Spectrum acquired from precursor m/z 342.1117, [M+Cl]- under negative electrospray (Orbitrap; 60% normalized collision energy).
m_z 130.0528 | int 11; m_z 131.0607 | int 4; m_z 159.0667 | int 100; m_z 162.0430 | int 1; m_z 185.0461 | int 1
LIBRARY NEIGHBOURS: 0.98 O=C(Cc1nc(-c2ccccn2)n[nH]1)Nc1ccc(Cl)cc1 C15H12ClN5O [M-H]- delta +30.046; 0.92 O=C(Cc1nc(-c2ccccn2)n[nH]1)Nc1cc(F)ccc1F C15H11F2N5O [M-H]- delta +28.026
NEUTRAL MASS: 307.1433
FORMULA: C17H17N5O
FRAGMENTS: 159.0667 C8H7N4-
SMILES: Cc1cc(C)cc(NC(=O)Cc2nc(-c3ccccn3)n[nH]2)c1
NAME: N~1~-(3,5-DIMETHYLPHENYL)-2-[3-(2-PYRIDYL)-1H-1,2,4-TRIAZOL-5-YL]ACETAMIDE
